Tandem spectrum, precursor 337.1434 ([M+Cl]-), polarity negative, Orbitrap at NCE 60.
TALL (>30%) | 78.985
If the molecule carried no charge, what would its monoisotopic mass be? 302.1743. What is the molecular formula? C16H22N4O2.
